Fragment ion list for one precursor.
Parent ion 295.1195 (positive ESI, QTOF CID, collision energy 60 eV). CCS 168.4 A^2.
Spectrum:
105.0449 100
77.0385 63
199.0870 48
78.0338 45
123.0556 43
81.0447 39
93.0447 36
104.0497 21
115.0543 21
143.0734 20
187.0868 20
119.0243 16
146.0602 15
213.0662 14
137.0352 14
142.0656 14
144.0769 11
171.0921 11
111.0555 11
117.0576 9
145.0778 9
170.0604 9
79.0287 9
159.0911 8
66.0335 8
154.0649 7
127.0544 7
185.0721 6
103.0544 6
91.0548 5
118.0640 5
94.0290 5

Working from [M+H]+: M = 295.1195 - 1.0073 = 294.1122 Da.
33 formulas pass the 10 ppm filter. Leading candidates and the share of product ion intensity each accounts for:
C16H14N4O2 +1.9 ppm, 98%
C13H15FN4O3 -2.0 ppm, 97%
C13H18N4O2S -9.6 ppm, 96%
Formula C16H14N4O2 matches the most product ion signal (+1.9 ppm, 12 rings plus double bonds).
Subformula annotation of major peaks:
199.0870 C12H11N2O+, loss of C4H4N2O
123.0556 C6H7N2O+, loss of C10H8N2O
105.0449 C6H5N2+, loss of C10H10N2O2
78.0338 C5H4N+, loss of C11H11N3O2
77.0385 C6H5+, loss of C10H10N4O2; phenyl
Bond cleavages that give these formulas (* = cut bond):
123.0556 *C(=O)Nc1ccnc(*)c1
78.0338 *c1ccnc(*)c1
77.0385 *c1ccccc1
All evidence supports C16H14N4O2 with the connectivity O=C(Cn1cccn1)Nc1ccnc(Oc2ccccc2)c1.
